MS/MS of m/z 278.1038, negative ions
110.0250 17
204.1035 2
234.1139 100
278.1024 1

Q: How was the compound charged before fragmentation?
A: [M-H]-
Q: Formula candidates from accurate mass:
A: C14H17NO5 (+1.4 ppm), C11H18FNO6 (-2.6 ppm), C7H14F5N5O (-2.8 ppm), C8H18N5O4P (+5.1 ppm); 17 CHNOPSFCl formulas within 10 ppm
Q: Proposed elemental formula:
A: C14H17NO5
Q: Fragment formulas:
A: 234.1139 C13H16NO3-, 110.0250 C5H4NO2-
Q: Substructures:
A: carboxylic acid, amide, furan
Q: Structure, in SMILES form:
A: O=C(O)c1ccc(C(=O)NC2CCCC3OCCC23)o1
Q: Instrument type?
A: Bruker timsTOF Pro 2
Q: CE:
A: 20 eV
Q: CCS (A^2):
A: 174.5
